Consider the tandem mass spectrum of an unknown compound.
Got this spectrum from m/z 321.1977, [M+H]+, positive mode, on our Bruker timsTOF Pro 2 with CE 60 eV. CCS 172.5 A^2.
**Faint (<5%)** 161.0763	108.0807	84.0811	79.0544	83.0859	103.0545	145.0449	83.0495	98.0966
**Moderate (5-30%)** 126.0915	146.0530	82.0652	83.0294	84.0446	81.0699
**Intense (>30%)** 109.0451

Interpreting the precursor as [M+H]+ gives M = 321.1977 - 1.0073, i.e. 320.1904 Da.
Entry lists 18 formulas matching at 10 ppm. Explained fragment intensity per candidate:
C11H25FN8S -0.8 ppm, 71%
C18H25FN2O2 +1.3 ppm, 100%
C11H22F2N8O +6.1 ppm, 96%
C16H24F4N2 +8.9 ppm, 71%
C14H21FN8 +9.7 ppm, 84%
The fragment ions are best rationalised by C18H25FN2O2 (delta +1.3 ppm, RDBE 7).
Proposed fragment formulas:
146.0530 C10H7F+, loss of C8H19N2O2
126.0915 C7H12NO+, loss of C11H14FNO
109.0451 C7H6F+, loss of C11H20N2O2; fluorobenzyl
84.0446 C4H6NO+, loss of C14H20FNO
82.0652 C5H8N+, loss of C13H18FNO2
Fragments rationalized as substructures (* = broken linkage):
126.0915 *CC1CC(=O)NC(C)C1
109.0451 *Cc1cccc(F)c1
Which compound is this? 4-(3-fluorophenyl)-3-methyl-N-[(2-methyl-6-oxopiperidin-4-yl)methyl]butanamide, C18H25FN2O2, SMILES CC(CC(=O)NCC1CC(=O)NC(C)C1)Cc1cccc(F)c1.
